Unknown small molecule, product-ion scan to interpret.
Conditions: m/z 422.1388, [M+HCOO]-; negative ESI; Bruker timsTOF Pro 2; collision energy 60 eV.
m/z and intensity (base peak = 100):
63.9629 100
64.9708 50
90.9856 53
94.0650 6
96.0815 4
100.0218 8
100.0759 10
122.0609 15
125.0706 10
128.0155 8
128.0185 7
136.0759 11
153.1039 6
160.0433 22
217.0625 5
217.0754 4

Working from [M+HCOO]-: M = 422.1388 - 44.9982 = 377.1406 Da.
Accurate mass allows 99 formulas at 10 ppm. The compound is C18H23N3O4S (-0.9 ppm, 9 rings plus double bonds).
Fragment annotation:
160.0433 C6H10NO2S-, loss of C13H14N2O4
136.0759 C8H10NO-, loss of C11H14N2O5S
125.0706 C6H9N2O-, loss of C13H15NO5S
122.0609 C7H8NO-, loss of C12H16N2O5S
90.9856 C2H3O2S-, loss of C17H21N3O4
64.9708 HO2S-, loss of C19H23N3O4
63.9629 O2S-, loss of C19H24N3O4
Explained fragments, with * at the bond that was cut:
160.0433 *C1CCS(=O)(=O)C12CN(*)C2
90.9856 *CCS(*)(=O)=O
Everything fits CNC(=O)C1CCS(=O)(=O)C12CN(C(=O)NC1Cc3ccccc3C1)C2, a C18H23N3O4S molecule.
